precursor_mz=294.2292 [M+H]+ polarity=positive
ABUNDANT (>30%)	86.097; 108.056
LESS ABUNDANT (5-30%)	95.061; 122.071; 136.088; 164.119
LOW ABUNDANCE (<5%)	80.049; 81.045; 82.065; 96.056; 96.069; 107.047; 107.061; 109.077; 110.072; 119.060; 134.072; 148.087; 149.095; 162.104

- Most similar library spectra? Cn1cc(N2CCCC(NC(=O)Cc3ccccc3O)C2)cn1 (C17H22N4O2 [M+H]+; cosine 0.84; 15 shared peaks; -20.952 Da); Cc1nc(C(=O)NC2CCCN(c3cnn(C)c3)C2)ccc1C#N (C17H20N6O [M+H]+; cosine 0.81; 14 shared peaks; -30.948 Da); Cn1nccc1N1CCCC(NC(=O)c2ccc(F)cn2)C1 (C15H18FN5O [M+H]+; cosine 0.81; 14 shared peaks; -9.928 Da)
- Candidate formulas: C15H27N5O (+1.2 ppm), C12H28FN5O2 (-2.7 ppm), C13H32N3O2P (-4.4 ppm), C14H31NO5 (+5.8 ppm); 5 CHNOPSFCl formulas within 10 ppm
- Neutral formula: C15H27N5O
- Assigned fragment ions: 108.056 C5H6N3+, 95.061 C5H7N2+, 86.097 C5H12N+
- 2D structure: CCN(CC)CC(=O)NC1CCCN(c2cnn(C)c2)C1
- Compound: 2-(diethylamino)-N-[1-(1-methyl-1H-pyrazol-4-yl)piperidin-3-yl]acetamide
- Instrument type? Bruker timsTOF Pro 2
- CE: 60 eV
- CCS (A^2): 174.3
